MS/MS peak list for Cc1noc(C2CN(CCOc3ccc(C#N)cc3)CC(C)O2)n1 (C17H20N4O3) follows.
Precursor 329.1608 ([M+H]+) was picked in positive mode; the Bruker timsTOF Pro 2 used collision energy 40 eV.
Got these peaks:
- [82.0657,25] <C5H8N+>
- [118.0660,19] <C8H8N+>
- [146.0610,53] <C9H8NO+>
- [175.0874,51] <C10H11N2O+>
- [189.1033,33] <C11H13N2O+>
- [215.1189,70] <C13H15N2O+>
- [217.1345,100] <C13H17N2O+>
- [245.1298,48] <C14H17N2O2+>
Collision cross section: 191.0
